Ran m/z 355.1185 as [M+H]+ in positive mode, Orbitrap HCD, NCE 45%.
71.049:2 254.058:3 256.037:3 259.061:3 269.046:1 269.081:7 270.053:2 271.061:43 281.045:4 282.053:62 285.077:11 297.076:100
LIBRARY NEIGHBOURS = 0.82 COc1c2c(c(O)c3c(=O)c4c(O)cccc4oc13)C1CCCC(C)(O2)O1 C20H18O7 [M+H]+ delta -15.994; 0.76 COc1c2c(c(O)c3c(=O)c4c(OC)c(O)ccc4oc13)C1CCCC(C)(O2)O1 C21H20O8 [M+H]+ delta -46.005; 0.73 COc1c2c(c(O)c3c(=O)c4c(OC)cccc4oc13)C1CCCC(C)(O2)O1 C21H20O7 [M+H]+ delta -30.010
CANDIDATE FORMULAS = C15H21F3O4S (-0.1 ppm), C16H15ClN8 (+1.1 ppm), C11H20F2N6OS2 (+1.2 ppm), C20H18O6 (+2.5 ppm), C9H17F2N8O3P (-4.8 ppm); 49 CHNOPSFCl formulas within 5 ppm
FORMULA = C20H18O6
CLASS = Benzopyrans / 1-benzopyrans
SMILES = C12CCCC(C)(Oc3cc4oc5cccc(OC)c5c(=O)c4c(O)c31)O2
NAME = Chaetoxanthone B
